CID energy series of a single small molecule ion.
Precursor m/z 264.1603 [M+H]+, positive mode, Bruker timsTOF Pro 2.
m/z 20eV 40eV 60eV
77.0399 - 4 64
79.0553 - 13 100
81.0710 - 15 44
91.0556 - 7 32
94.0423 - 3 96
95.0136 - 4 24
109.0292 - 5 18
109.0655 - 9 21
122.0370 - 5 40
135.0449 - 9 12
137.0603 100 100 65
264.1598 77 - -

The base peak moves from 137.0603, C8H9O2+, at the lowest energy to 79.0553, C6H7+, at the highest.
So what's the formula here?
C15H21NO3
Structural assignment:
CC(C)c1occc1C(=O)N1CC(C2CCOC2)C1
